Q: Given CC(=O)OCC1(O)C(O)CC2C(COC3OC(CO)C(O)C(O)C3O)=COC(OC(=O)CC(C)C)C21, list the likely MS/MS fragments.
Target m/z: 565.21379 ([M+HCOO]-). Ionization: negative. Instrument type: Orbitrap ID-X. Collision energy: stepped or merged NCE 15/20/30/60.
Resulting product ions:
[[59.01355,457](C2H3O2-) [71.01361,137](C3H3O2-) [89.02428,361](C3H5O3-) [119.03495,186](C4H7O4-) [143.03499,118](C6H7O4-) [161.04560,170](C6H9O5-) [179.05605,999](C6H11O6-) [281.12291,156]]
